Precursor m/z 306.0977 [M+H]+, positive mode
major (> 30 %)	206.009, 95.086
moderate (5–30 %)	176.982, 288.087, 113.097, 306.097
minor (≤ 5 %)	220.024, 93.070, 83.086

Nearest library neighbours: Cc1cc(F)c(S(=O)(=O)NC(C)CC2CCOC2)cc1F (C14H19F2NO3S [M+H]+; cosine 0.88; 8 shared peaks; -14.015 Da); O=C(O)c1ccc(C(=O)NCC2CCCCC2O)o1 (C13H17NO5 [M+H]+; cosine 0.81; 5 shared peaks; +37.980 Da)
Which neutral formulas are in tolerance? C16H19NOS2 (-1.3 ppm), C13H17F2NO3S (+2.3 ppm), C8H20FN3O4S2 (+8.2 ppm), C9H20ClNO8 (+8.8 ppm); 46 CHNOPSFCl formulas within 10 ppm
Which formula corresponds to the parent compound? C13H17F2NO3S
What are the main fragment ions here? 288.087 C13H16F2NO2S+; 206.009 C7H6F2NO2S+; 176.982 C6H3F2O2S+; 113.097 C7H13O+; 95.086 C7H11+
Losses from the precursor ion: H2O (water) to 288.087
Write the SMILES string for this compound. C1(CNS(=O)(=O)c2cc(F)ccc2F)CCOC(C)C1
MS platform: Bruker timsTOF Pro 2
Energy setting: 20 eV
Collision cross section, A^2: 159.8
